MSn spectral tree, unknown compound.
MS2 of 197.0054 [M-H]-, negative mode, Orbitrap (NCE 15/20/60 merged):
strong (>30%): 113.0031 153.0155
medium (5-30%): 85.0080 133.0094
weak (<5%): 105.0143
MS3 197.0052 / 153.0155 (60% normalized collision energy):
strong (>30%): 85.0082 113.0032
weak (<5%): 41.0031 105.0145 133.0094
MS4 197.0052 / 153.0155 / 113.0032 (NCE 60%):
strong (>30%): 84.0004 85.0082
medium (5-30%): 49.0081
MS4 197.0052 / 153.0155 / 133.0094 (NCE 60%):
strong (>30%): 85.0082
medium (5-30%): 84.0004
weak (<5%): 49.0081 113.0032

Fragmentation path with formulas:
C9H3F2O3-, minus CO2 gives C8H3F2O-, minus F2H2 gives C8HO-
C9H3F2O3-, minus CO2 gives C8H3F2O-, minus FH gives C8H2FO-
Composition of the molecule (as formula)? C9H4F2O3. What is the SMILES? O=C(O)c1coc2cc(F)cc(F)c12.
